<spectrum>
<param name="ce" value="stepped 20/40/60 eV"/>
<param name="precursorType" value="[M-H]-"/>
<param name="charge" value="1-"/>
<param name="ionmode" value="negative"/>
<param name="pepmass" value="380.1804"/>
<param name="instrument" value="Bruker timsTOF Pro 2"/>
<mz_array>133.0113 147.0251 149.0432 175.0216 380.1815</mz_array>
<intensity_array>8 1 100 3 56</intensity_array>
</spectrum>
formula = C22H27N3OS
smiles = O=C(NCCC1CCN(c2ccncc2)CC1)C1CCSc2ccccc21
